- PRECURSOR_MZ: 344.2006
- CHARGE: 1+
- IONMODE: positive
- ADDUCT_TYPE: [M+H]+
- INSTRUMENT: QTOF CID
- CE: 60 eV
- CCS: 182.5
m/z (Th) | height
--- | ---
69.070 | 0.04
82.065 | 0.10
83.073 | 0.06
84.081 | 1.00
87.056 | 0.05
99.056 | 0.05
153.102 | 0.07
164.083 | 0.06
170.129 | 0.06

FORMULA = C16H29N3O3S
GROUPS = sulfonamide, urea, piperidine
SMILES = CC1CCCC(CS(=O)(=O)N2CCCC(N3CCNC3=O)C2)C1
